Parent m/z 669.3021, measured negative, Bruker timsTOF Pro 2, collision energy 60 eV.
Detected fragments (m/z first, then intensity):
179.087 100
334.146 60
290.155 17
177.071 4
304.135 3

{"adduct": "[2M-H]-", "formula": "C18H22FNO4", "precursor_ion": "C36H43F2N2O8-", "fragments": "334.146 C18H21FNO4-; 179.087 C11H12FO-", "smiles": "CC1(C(=O)O)CCN(C(=O)C2(c3cccc(F)c3)CCOCC2)C1"}
